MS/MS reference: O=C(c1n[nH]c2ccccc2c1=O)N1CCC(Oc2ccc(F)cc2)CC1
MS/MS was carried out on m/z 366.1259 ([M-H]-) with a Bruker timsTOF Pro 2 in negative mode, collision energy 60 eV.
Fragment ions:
W (0-5%)	158.048 / 254.094 [C14H12N3O2-]
M (5-30%)	91.018 [C6H3O-] / 116.037 / 145.041 [C8H5N2O-] / 200.046 [C10H6N3O2-]
S (30-100%)	111.025 [C6H4FO-]
Collision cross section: 280.1
